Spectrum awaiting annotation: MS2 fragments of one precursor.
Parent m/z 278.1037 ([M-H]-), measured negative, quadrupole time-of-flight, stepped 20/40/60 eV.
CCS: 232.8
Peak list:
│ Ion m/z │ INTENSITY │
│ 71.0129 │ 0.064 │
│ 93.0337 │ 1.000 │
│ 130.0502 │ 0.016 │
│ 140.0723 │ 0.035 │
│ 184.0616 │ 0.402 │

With [M-H]- as the ion type, we get M = 278.1037 + 1.0073 = 279.1110.
Of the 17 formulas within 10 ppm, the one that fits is C14H17NO5 (+1.1 ppm, RDBE 7).
MS2 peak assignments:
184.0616 C8H10NO4-, loss of C6H6O
140.0723 C7H10NO2-, loss of C7H6O3
93.0337 C6H5O-, loss of C8H11NO4
71.0129 C3H3O2-, loss of C11H13NO3
For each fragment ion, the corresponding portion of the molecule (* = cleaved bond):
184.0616 *CCC(=O)N1CCOCC1C(=O)O
140.0723 *CCC(=O)N1CCOCC1*
93.0337 *Oc1ccccc1
Compound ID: 4-(3-phenoxypropanoyl)morpholine-3-carboxylic acid; molecular formula C14H17NO5; SMILES O=C(O)C1COCCN1C(=O)CCOc1ccccc1
